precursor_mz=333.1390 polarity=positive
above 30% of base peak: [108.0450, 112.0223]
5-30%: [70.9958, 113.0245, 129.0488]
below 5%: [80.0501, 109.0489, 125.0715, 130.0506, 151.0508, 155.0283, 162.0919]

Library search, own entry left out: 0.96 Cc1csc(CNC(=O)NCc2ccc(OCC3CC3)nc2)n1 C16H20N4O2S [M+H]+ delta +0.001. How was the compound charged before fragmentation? [M+H]+. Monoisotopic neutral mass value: 332.1307. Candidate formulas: C13H21FN4O3S (-0.3 ppm), C16H17F5N2 (+1.6 ppm), C16H20N4O2S (+3.1 ppm), C12H24Cl2F2N4 (-8.7 ppm); 64 CHNOPSFCl formulas within 10 ppm. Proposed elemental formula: C16H20N4O2S. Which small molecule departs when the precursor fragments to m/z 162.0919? C6H9N3OS. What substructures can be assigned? urea; pyridine; thiazole. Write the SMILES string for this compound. Cc1nc(CNC(=O)NCc2ccc(OCC3CC3)nc2)cs1. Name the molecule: 1-{[6-(cyclopropylmethoxy)pyridin-3-yl]methyl}-3-[(2-methyl-1,3-thiazol-4-yl)methyl]urea. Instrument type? Bruker timsTOF Pro 2. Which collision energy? 40 eV. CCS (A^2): 186.6.
